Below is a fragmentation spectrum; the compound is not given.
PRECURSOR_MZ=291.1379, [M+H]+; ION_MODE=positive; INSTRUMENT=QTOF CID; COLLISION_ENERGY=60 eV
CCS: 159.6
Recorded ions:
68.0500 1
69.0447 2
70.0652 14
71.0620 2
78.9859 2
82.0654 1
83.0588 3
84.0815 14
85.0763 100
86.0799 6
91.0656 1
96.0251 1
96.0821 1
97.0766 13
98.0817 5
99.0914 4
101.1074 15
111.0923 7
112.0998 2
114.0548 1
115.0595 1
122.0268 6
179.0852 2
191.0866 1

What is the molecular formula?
C12H22N2O4S
Proposed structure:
C1(C)CN(C(=O)COCC2CC2)CCN1S(C)(=O)=O
What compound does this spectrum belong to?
2-(cyclopropylmethoxy)-1-[(3S)-4-methanesulfonyl-3-methylpiperazin-1-yl]ethan-1-one
